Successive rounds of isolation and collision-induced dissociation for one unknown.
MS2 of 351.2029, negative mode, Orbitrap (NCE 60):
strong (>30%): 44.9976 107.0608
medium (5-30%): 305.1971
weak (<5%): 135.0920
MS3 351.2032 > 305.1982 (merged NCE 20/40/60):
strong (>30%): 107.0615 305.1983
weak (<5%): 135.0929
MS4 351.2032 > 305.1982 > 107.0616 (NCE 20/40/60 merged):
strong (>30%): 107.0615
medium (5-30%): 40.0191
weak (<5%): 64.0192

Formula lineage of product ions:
C17H27N4O4- -(CH2O2)-> C16H25N4O2- -(C10H18N2O2)-> C6H7N2-
Q: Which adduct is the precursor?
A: [M+HCOO]-
Q: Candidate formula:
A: C16H26N4O2
Q: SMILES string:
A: C1(C(=O)NCCCN2CCOCC2)CCc2nc(C)[nH]c2C1
